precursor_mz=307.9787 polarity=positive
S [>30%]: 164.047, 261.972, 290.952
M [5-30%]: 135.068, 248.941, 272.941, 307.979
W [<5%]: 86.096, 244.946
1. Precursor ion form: [M+H]+
2. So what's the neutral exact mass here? 306.9705
3. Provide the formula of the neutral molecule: C9H10INO3
4. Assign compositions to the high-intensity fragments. 290.952 C9H8IO3+, 261.972 C8H9INO+, 164.047 C9H8O3+
5. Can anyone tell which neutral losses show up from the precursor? H3N (ammonia) to 290.952, CH2O2 (formic acid (or H2O + CO)) to 261.972
6. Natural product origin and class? Amino acids and Peptides / Small peptides
7. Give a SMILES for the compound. NC(Cc1ccc(O)c(I)c1)C(=O)O
8. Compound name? 3-Iodo-L-tyrosine
9. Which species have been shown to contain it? Homo sapiens
10. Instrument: Orbitrap ID-X
11. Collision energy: NCE 20%
